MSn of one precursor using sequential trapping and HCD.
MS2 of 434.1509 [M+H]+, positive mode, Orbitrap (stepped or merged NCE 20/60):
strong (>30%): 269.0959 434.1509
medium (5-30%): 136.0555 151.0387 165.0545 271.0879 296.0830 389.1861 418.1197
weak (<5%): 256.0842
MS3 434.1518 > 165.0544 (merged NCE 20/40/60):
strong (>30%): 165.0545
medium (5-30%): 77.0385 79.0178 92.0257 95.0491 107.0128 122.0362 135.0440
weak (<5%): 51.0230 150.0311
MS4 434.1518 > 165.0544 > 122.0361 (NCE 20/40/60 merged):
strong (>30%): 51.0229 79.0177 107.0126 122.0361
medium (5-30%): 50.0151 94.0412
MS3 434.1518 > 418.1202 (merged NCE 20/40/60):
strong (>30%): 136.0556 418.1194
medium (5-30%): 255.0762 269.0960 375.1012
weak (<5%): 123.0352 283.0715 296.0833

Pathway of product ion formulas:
C24H21FN3O4+ -(C15H12FN3O)-> C9H9O3+ -(C2H3O)-> C7H6O2+
C24H21FN3O4+ -(CH4)-> C23H17FN3O4+
Formula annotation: C24H20FN3O4
SMILES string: COc1ccc(C(=O)Nc2ccc3nc(C)n(-c4ccc(F)cc4)c(=O)c3c2)c(OC)c1
